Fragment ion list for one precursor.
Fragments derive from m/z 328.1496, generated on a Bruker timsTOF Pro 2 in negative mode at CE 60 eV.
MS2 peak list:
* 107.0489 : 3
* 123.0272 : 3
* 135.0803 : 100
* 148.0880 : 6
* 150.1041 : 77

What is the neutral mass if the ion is [M-H]-? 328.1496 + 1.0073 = 329.1569 Da.
Mass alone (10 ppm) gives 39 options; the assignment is C18H23N3OS, error +2.1 ppm, RDBE 9.
Top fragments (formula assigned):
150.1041 C8H12N3-, loss of C10H10OS
148.0880 C8H10N3-, loss of C10H12OS
Which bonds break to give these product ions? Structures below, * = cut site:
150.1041 *Nc1c2c(nn1C)CCCC2
148.0880 *Nc1c2c(nn1C)CCCC2
Conclusion: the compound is CC(SCc1ccccc1)C(=O)Nc1c2c(nn1C)CCCC2, formula C18H23N3OS.
